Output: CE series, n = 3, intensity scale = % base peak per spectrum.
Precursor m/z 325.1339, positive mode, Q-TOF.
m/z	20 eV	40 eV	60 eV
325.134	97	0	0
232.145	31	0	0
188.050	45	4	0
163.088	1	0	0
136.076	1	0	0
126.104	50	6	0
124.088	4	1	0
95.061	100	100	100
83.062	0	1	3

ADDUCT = [M+H]+
FRAGMENTS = 126.104 C6H12N3+; 95.061 C5H7N2+
FORMULA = C14H20N4O3S
SMILES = CN(Cc1nccn1C)S(=O)(=O)N1CCCC1c1ccco1
